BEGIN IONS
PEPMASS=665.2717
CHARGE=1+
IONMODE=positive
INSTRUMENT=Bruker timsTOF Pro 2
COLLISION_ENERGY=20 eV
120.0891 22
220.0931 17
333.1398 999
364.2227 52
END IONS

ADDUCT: [2M+H]+
FORMULA: C16H20N4O2S
